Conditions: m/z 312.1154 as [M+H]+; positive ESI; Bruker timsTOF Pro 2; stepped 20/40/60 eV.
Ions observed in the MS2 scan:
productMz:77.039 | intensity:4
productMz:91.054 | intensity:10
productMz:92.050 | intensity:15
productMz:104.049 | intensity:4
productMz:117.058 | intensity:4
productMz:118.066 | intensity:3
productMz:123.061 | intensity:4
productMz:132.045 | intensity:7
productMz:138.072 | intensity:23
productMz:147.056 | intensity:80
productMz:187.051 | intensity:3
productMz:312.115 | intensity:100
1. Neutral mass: 311.1070
2. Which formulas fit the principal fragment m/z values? 138.072 C8H9FN+; 132.045 C8H6NO+; 117.058 C8H7N+; 92.050 C6H6N+; 91.054 C7H7+
3. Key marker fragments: 77.039 = phenyl
4. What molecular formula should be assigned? C17H14FN3O2
5. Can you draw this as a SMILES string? Cc1cccc(NC(=O)Cn2ncc(=O)c3ccccc32)c1F
